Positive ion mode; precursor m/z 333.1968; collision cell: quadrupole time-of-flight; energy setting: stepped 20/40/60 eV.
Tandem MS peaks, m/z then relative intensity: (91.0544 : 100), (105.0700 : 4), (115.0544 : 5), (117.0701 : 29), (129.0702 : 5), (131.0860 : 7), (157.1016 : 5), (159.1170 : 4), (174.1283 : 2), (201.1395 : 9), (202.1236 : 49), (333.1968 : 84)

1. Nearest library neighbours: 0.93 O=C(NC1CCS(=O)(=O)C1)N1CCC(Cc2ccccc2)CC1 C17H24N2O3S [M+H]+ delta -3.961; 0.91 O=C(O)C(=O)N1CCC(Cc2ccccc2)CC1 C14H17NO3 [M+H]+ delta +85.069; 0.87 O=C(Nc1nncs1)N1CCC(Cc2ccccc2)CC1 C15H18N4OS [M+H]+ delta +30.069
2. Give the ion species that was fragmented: [M+H]+
3. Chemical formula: C22H24N2O
4. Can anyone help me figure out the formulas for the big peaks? 202.1236 C13H16NO+, 117.0701 C9H9+, 91.0544 C7H7+
5. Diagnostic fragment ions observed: 91.0544 = benzyl/tropylium
6. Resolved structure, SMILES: O=C(NCC#Cc1ccccc1)N1CCC(Cc2ccccc2)CC1
7. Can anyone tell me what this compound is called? 4-benzyl-N-(3-phenylprop-2-yn-1-yl)piperidine-1-carboxamide
